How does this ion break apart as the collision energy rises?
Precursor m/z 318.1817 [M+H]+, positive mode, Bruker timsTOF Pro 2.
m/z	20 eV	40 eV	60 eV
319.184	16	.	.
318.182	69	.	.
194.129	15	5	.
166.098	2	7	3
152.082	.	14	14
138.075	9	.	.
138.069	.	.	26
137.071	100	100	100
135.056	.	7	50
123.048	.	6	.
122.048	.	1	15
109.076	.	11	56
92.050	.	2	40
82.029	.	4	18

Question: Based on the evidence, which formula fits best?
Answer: C17H23N3O3
Question: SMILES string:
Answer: C(=O)(NCC(C)Oc1ccc(OC)cc1)c1cnn(C)c1CC
